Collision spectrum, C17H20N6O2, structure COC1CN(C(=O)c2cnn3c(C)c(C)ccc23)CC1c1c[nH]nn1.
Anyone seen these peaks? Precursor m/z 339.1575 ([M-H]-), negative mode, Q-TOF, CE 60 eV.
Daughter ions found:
80.050:10[C5H6N-] 91.030:7[C5H3N2-] 93.045:20[C5H5N2-] 95.050:7 105.045:12[C6H5N2-] 107.049:24 107.061:8[C6H7N2-] 108.057:49[C5H6N3-] 123.044:14 129.046:22[C8H5N2-] 133.051:7[C6H5N4-] 135.068:90[C6H7N4-] 138.067:11[C6H8N3O-] 144.069:13[C9H8N2-] 145.076:100[C9H9N2-] 167.094:40[C7H11N4O-]
